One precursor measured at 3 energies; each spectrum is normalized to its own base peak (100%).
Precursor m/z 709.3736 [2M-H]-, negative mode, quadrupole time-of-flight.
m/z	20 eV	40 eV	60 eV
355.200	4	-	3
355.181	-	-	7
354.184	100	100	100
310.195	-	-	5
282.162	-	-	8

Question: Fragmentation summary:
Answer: 354.184 C20H24N3O3-
Question: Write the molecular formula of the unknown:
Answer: C20H25N3O3
Question: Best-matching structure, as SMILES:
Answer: Cn1cc(C(=O)Nc2ccc(CCC(=O)O)cc2)c(C2CCCCC2)n1
